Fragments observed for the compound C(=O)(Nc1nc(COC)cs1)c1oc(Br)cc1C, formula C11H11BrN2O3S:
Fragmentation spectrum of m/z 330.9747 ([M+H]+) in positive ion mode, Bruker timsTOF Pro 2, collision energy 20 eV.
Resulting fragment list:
# MINOR (<5%)
219.023,271.938
# INTERMEDIATE (5-30%)
220.031
# DOMINANT (>30%)
186.940,298.949
Collision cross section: 227.9
